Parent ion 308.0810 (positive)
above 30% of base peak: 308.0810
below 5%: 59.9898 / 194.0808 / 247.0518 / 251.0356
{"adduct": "[M+H]+", "formula": "C12H13N5O3S", "smiles": "COc1cc(-c2nnc3sc(N)nn23)cc(OC)c1OC", "instrument": "Orbitrap ID-X", "collision_energy": "NCE 20"}
